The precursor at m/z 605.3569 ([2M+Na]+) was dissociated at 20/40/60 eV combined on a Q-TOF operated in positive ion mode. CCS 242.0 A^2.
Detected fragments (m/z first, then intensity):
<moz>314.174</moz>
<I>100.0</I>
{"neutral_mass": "291.1834", "formula": "C17H25NO3", "fragments": "314.174 C17H25NNaO3+"}
